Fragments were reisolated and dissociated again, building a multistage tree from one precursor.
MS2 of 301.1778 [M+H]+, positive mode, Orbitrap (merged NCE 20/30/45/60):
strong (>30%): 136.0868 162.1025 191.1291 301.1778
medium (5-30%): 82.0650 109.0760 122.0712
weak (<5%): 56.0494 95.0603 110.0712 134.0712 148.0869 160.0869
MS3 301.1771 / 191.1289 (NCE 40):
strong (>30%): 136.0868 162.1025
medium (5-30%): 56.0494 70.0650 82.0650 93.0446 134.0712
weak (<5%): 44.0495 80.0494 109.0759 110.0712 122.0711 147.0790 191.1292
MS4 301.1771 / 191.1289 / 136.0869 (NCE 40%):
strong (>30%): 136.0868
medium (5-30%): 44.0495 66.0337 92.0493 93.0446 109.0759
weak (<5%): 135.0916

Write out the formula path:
C15H21N6O+, minus C5H6N2O gives C10H15N4+, minus C3H5N gives C7H10N3+
{"formula": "C15H20N6O", "smiles": "Cc1cc(N2CCN(Cc3nnc(C4CC4)o3)CC2)ncn1"}
